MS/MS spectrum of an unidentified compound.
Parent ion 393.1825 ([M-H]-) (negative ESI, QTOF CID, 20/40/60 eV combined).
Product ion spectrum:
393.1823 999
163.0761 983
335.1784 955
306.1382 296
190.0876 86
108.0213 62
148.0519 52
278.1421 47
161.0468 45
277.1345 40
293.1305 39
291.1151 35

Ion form [M-H]-; neutral M computed as 393.1825 + 1.0073 = 394.1898.
Mass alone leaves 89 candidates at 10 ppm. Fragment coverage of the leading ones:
C18H29F3N2O2S -1.0 ppm, 98%
C23H26N2O4 +1.3 ppm, 100%
C20H27FN2O5 -1.6 ppm, 98%
C17H27N6O3P +3.9 ppm, 98%
Looks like C23H26N2O4 is the answer: fragments fit, +1.3 ppm, RDBE 12.
Peak-by-peak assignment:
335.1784 C21H23N2O2-, loss of C2H2O2
306.1382 C19H18N2O2-, loss of C4H7O2
190.0876 C11H12NO2-, loss of C12H13NO2
163.0761 C10H11O2-, loss of C13H14N2O2
161.0468 C9H7NO2-, loss of C14H18NO2
148.0519 C9H8O2-, loss of C14H17N2O2
108.0213 C6H4O2-, loss of C17H21N2O2
Observed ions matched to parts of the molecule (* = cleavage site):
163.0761 *Oc1cccc2c1OC(C)(C)C2
Formula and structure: C23H26N2O4; O(CC(=O)Nc1ccc2c(c1)CCC(=O)N2CC)c1cccc2c1OC(C)(C)C2
